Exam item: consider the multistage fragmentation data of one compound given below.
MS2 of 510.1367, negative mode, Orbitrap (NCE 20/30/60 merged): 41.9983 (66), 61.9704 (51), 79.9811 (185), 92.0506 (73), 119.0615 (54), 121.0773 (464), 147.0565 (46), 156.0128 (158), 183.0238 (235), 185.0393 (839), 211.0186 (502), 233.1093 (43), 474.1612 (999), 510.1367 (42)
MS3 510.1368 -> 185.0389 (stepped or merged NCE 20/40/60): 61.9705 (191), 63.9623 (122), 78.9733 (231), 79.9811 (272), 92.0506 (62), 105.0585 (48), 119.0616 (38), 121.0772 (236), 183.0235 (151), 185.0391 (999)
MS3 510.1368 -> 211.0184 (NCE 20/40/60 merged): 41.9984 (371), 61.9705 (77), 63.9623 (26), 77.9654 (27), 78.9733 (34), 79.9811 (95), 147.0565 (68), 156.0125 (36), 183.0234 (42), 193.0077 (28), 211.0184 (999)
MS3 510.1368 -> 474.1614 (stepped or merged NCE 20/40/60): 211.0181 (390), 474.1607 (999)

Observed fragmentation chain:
C25H25ClN5O3S- -(C18H16ClN3O)-> C7H9N2O2S-
C25H25ClN5O3S- -(C17H18ClN3)-> C8H7N2O3S-
C25H25ClN5O3S- -(ClH)-> C25H24N5O3S-
{"adduct": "[M+Cl]-", "formula": "C25H25N5O3S", "smiles": "NS(=O)(=O)c1cccc(CNC(=O)NCc2cn(Cc3ccccc3)nc2-c2ccccc2)c1"}
